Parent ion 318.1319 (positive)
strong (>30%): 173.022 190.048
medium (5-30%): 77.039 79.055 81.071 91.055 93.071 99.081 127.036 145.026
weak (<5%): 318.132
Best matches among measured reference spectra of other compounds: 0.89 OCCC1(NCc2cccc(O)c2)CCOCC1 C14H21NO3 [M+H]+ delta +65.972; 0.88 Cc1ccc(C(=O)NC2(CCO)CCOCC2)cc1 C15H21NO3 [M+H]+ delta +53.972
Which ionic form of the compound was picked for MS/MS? [M+H]+
Monoisotopic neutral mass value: 317.1239
Predicted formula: C15H18F3NO3
Which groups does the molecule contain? amide, alcohol, benzene ring, aryl fluoride
Structure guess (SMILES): c1(C(=O)NC2(CCO)CCOCC2)ccc(F)c(C(F)F)c1
Instrument: Bruker timsTOF Pro 2
Collision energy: 20/40/60 eV combined
Collision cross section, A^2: 168.2
